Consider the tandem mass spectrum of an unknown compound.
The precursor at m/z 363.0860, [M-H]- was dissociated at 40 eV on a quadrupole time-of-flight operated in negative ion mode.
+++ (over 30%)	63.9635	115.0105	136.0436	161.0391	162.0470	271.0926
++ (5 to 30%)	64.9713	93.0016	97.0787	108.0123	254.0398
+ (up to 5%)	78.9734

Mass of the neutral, [M-H]- basis: 363.0860 + 1.0073 = 364.0933 Da
Exam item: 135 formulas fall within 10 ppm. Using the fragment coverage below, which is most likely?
C13H19F2N4O2PS -0.4 ppm, 99%
C12H15F3N6O2S +1.0 ppm, 100%
C14H21FN2O4S2 +1.6 ppm, 100%
C13H20N2O8S -2.1 ppm, 99%
C9H16F4N6O3S -2.2 ppm, 100%
Same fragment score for C14H21FN2O4S2 and C12H15F3N6O2S; reported formula C14H21FN2O4S2 (error +1.6 ppm, RDBE 5).
Product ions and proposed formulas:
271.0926 C12H16FN2O2S-, loss of C2H4O2S
162.0470 C5H10N2O2S-, loss of C9H10FO2S
161.0391 C5H9N2O2S-, loss of C9H11FO2S
136.0436 C4H10NO2S-, loss of C10H10FNO2S
63.9635 O2S-, loss of C14H20FN2O2S
Pieces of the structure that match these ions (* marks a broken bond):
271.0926 *N1CCC(NS(=O)(=O)Cc2ccc(F)cc2)CC1
Verdict: S(=O)(=O)(Cc1ccc(F)cc1)NC1CCN(S(=O)(=O)CC)CC1 (formula C14H21FN2O4S2).
